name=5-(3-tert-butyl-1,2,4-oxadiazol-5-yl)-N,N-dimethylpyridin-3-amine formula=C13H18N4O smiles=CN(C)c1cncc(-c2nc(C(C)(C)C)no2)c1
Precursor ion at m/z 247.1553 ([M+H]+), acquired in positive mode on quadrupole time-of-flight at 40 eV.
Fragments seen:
> 30 % at m/z 121.0765 [C7H9N2+] 122.0841 [C7H10N2+] 175.0619 [C8H7N4O+] 191.0930 [C9H11N4O+].
5–30 % at m/z 69.0090 [C2HN2O+] 80.0499 [C5H6N+] 94.0658 106.0530 [C6H6N2+] 107.0608 [C6H7N2+] 108.0684 [C6H8N2+] 123.0917 [C7H11N2+] 148.0507 [C7H6N3O+] 148.0869 149.0715 162.0667.
≤ 5 % at m/z 79.0423 [C5H5N+] 119.0606 [C7H7N2+] 147.0434 [C7H5N3O+].
